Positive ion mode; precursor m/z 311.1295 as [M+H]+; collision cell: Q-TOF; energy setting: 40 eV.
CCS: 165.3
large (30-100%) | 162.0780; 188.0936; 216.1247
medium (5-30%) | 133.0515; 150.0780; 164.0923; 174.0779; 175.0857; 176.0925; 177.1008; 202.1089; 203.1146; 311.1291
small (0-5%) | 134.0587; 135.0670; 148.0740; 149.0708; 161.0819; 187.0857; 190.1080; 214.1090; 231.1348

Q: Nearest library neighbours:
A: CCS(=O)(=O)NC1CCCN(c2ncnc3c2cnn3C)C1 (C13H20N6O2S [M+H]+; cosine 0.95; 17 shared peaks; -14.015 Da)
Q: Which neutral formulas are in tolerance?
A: C17H15FN4O (-2.5 ppm), C12H18N6O2S (+3.3 ppm), C14H24F2OS2 (-4.6 ppm), C16H20ClFN2O (-8.4 ppm), C9H19F5N4S (-9.1 ppm); 42 CHNOPSFCl formulas within 10 ppm
Q: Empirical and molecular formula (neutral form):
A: C12H18N6O2S
Q: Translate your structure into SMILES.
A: Cn1ncc2c(N3CCCC(NS(C)(=O)=O)C3)ncnc21
